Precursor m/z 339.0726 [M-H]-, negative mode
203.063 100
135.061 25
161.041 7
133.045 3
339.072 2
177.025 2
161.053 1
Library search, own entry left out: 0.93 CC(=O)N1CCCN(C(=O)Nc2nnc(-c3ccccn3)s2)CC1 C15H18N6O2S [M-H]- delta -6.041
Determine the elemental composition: C17H13FN4OS
What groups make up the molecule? amide; benzene ring; pyridine; aryl fluoride
2D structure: c1(-c2ccccn2)nnc(NC(=O)C2CC2c2ccc(F)cc2)s1
Which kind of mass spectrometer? Bruker timsTOF Pro 2
Which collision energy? 40 eV
CCS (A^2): 186.2
